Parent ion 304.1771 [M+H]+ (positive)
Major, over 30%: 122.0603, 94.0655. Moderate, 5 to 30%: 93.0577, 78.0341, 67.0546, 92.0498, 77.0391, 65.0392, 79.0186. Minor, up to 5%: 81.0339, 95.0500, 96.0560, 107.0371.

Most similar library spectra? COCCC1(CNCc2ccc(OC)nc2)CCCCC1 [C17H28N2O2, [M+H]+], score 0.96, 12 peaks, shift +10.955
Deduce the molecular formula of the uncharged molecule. C15H21N5O2
Label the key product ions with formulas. 122.0603 C7H8NO+, 94.0655 C6H8N+, 93.0577 C6H7N+
Annotation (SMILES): CCn1cnnc1C1CN(Cc2ccc(OC)nc2)CCO1
Title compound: 2-(4-ethyl-4H-1,2,4-triazol-3-yl)-4-[(6-methoxypyridin-3-yl)methyl]morpholine
Instrument: Bruker timsTOF Pro 2
Collision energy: 60 eV
CCS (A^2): 171.3
